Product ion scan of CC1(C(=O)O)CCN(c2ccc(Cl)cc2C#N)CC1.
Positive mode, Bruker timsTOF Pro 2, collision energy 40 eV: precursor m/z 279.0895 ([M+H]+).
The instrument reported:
strong (>30%): 165.0224 [C8H6ClN2+] 216.0582 [C13H11ClN+]
medium (5-30%): 138.0115 [C7H5ClN+] 163.0071 [C8H4ClN2+] 181.0895 [C13H11N+] 191.0386 [C10H8ClN2+] 201.0348 [C12H8ClN+] 217.0567 233.0853 [C13H14ClN2+]
weak (<5%): 140.0270 [C7H7ClN+] 218.0638 [C12H11ClN2+] 279.0897 [C14H16ClN2O2+]
